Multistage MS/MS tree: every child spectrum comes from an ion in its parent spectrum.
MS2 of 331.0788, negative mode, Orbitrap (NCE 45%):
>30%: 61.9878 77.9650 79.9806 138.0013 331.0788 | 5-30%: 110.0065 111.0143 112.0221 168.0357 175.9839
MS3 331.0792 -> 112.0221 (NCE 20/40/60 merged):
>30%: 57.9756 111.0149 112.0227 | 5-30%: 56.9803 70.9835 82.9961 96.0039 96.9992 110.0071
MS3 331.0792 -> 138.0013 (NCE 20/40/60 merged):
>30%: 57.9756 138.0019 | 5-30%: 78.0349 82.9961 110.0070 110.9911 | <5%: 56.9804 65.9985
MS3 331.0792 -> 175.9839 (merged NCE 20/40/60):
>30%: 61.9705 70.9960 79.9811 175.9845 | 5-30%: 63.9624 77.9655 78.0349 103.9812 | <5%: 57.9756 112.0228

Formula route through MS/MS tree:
C13H19N2O4S2- -(C8H13NO2)-> C5H6NO2S2-
{"adduct": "[M-H]-", "formula": "C13H20N2O4S2", "smiles": "Cc1cc(S(N)(=O)=O)sc1C(=O)N(C)CC1CCCOC1"}
